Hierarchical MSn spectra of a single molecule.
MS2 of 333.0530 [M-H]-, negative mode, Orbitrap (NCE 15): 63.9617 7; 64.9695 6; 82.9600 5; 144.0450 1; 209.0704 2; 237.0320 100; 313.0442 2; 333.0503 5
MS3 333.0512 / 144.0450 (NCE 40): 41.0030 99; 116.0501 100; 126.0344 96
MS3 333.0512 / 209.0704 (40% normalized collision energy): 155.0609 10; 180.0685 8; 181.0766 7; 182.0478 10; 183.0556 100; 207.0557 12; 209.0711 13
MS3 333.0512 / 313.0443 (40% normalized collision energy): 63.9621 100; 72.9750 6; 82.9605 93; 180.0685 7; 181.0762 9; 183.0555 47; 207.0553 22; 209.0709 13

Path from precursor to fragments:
C13H12F3N2O3S-, minus C4H6F3NO2S gives C9H6NO-
C13H12F3N2O3S-, minus FH gives C13H11F2N2O3S-
Formula	C13H13F3N2O3S
Smiles	C(CS(=O)(=O)NCc1cncc(-c2ccco2)c1)C(F)(F)F
